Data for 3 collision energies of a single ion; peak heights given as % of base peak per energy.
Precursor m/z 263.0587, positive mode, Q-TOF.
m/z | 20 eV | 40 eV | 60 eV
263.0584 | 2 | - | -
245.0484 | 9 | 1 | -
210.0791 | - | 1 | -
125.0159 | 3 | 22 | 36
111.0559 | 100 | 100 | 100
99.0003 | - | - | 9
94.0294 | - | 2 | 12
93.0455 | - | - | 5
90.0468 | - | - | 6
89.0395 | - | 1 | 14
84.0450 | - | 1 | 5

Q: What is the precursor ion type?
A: [M+H]+
Q: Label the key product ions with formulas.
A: 125.0159 C7H6Cl+, 111.0559 C5H7N2O+, 94.0294 C5H4NO+, 89.0395 C7H5+
Q: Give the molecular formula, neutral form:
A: C13H11ClN2O2
Q: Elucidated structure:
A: O=C(Cc1cccc(Cl)c1)Nc1c[nH]ccc1=O
